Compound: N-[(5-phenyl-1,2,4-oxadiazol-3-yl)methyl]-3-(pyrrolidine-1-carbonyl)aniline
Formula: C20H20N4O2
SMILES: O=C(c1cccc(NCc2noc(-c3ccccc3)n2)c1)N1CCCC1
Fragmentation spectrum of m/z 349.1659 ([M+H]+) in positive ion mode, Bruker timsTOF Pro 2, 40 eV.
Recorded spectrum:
"m/z","I","ion"
"104.050","4","C7H6N+"
"105.034","10","C7H5O+"
"106.066","14","C7H8N+"
"132.045","17","C8H6NO+"
"134.061","24","C8H8NO+"
"161.072","13","C9H9N2O+"
"203.118","100","C12H15N2O+"
"278.093","4","C16H12N3O2+"
